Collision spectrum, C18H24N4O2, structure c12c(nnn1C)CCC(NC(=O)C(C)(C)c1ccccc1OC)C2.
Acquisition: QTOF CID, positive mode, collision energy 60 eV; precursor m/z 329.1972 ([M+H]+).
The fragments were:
136.088 100 C7H10N3+
121.066 28 C8H9O+
108.081 12 C7H10N+
106.066 10 C7H8N+
93.058 43 C6H7N+
91.055 29 C7H7+
79.055 7 C6H7+
77.039 12 C6H5+
